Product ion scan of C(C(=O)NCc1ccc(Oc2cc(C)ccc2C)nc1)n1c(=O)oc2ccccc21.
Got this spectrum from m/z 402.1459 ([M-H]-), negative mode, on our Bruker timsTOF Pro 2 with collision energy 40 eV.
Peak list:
Intense (> 30 %) at m/z 148.0400, 120.0452.
Moderate (5–30 %) at m/z 134.0241, 118.0292.
Faint (≤ 5 %) at m/z 212.1077, 146.0484, 121.0654, 107.0382, 104.0508, 93.0350.
